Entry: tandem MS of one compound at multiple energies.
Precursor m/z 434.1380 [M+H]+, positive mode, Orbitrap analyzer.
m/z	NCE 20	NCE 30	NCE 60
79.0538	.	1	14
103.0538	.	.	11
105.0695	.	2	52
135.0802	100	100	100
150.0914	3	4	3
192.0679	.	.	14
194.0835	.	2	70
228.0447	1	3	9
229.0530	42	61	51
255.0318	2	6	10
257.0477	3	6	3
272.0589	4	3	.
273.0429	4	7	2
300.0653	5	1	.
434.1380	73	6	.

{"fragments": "135.0802 C9H11O+, 105.0695 C8H9+, 103.0538 C8H7+, 79.0538 C6H7+", "formula": "C23H20ClN5O2", "smiles": "COc1ccc(C(C)NC(=O)c2nnn(-c3ccc(Cl)cc3)c2-c2cccnc2)cc1"}
